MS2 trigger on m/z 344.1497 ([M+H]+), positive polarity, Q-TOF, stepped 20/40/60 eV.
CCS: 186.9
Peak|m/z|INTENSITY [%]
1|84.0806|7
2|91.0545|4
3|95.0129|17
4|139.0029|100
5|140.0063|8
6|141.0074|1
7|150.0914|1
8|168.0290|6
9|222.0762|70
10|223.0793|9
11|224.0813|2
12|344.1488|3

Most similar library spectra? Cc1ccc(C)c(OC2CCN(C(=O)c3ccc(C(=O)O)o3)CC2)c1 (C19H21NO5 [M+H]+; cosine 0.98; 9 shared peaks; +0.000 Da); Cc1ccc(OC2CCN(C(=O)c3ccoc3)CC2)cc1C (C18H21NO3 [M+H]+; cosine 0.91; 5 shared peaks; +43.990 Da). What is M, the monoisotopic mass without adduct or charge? 343.1420. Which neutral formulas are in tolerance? C19H21NO5 (+1.3 ppm), C11H25N3O7S (+3.2 ppm), C13H26ClNO7 (+7.7 ppm); 54 CHNOPSFCl formulas within 10 ppm. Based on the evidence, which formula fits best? C19H21NO5. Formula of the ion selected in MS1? C19H22NO5+. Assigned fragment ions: 222.0762 C11H12NO4+; 168.0290 C7H6NO4+; 139.0029 C6H3O4+; 95.0129 C5H3O2+; 91.0545 C7H7+; 84.0806 C5H10N+. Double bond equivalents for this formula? 10. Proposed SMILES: C(=O)(c1ccc(C(=O)O)o1)N1CCC(Oc2c(C)cccc2C)CC1.
